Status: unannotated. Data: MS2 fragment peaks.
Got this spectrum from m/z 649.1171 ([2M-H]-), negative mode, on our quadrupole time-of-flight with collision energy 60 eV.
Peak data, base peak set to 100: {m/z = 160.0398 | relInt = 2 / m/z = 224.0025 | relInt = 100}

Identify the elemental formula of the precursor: C28H29N2O12S2-. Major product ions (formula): 224.0025 C9H6NO4S-. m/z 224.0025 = C9H6NO4S-. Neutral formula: C14H15NO6S. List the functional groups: carboxylic acid; sulfonamide; benzene ring. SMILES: CC(C)(CC(=O)O)NS(=O)(=O)c1ccc2oc(=O)ccc2c1.
